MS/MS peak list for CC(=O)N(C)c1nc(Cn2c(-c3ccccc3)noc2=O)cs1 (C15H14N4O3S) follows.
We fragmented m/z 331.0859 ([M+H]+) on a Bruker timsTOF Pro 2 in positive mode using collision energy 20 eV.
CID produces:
169.044 999 C7H9N2OS+
289.076 430 C13H13N4O2S+
331.087 248 C15H15N4O3S+
127.034 199 C5H7N2S+
128.017 46
CCS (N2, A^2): 173.4
